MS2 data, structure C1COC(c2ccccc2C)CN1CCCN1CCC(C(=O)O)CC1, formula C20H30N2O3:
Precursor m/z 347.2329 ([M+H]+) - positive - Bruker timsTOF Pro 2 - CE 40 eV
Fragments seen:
mz,intensity
84.081,76
119.086,346
142.087,915
160.113,75
170.118,999
190.123,480
192.139,76
218.154,565
CCS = 184.5
